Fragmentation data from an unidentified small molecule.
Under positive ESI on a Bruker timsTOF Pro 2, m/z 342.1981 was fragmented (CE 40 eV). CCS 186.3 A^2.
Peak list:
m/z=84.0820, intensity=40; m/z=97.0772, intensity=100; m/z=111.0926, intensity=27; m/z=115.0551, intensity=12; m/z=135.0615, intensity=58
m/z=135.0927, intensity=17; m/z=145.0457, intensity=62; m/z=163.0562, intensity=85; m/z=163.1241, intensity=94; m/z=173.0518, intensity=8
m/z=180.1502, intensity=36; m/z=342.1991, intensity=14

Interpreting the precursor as [M+H]+ gives M = 342.1981 - 1.0073, i.e. 341.1908 Da.
Candidate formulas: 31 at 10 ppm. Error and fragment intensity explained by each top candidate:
C20H24FN3O +1.4 ppm, 100%
C17H25F2N3O2 -1.9 ppm, 87%
C12H23N9O3 -4.6 ppm, 72%
C13H21F2N9 +5.9 ppm, 83%
C17H28FN3OS -8.5 ppm, 87%
Result: C20H24FN3O explains the most MS/MS signal at +1.4 ppm, RDBE 10.
Working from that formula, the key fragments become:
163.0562 C10H8FO+, loss of C10H17N3
145.0457 C10H6F+, loss of C10H19N3O
135.0615 C9H8F+, loss of C11H17N3O
97.0772 C5H9N2+, loss of C15H16FNO
84.0820 C5H10N+, loss of C15H15FN2O; tetrahydropyridinium (piperidine type)
Here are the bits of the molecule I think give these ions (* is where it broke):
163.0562 *C(=O)C1CC1c1ccc(F)cc1
135.0615 *C1CC1c1ccc(F)cc1
97.0772 *c1nccn1CC
84.0820 *C1CCCCN1*
Record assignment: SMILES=CCn1ccnc1C1CCCCN1C(=O)C1CC1c1ccc(F)cc1; formula=C20H24FN3O
Other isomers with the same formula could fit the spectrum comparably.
